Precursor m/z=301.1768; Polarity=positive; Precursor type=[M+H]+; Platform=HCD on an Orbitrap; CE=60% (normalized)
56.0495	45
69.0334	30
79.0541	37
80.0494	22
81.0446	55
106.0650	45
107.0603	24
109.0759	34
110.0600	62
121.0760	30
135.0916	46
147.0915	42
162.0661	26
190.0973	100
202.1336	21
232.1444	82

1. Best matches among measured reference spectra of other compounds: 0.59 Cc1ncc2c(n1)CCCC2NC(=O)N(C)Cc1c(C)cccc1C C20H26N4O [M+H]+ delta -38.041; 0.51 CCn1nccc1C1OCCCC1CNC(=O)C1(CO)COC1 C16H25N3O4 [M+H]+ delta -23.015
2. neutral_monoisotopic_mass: 300.1699
3. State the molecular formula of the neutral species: C15H20N6O
4. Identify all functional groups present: amide; pyrazole
5. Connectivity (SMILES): O=C(CCCn1cncn1)N1CCn2nc(C3CC3)cc2C1
